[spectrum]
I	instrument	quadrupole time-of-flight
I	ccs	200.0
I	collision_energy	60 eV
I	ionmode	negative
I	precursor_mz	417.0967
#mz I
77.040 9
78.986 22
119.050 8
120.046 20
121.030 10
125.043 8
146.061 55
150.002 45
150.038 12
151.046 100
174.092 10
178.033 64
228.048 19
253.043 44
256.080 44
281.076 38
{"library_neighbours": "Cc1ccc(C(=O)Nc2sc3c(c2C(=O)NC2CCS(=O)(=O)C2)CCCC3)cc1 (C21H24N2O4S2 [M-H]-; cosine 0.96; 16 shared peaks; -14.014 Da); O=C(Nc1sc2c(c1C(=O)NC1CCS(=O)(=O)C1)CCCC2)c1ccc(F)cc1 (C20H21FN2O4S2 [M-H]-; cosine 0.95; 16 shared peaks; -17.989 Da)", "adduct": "[M-H]-", "formula": "C20H22N2O4S2", "fragments": "281.076 C16H13N2OS-, 256.080 C15H14NOS-, 253.043 C14H9N2OS-, 228.048 C13H10NOS-, 178.033 C9H8NOS-, 151.046 C8H9NS-, 120.046 C7H6NO-, 78.986 CH3O2S-", "smiles": "O=C(Nc1sc2c(c1C(=O)NC1CCS(=O)(=O)C1)CCCC2)c1ccccc1"}
